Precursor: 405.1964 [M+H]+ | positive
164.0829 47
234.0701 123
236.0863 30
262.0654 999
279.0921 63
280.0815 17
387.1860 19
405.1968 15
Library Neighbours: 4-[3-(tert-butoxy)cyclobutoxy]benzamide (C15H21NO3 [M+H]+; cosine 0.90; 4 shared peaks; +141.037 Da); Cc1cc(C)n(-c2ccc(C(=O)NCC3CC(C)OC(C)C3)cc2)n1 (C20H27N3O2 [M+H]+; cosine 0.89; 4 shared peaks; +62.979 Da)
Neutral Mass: 404.1882
Formula: C20H28N4O3S
Smiles: Cc1nc(-c2c(C)c(C)nn(C)c2=O)sc1C(=O)NCC(O)C1CCCCC1
Instrument: Bruker timsTOF Pro 2
Collision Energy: 40 eV
Ccs: 206.4
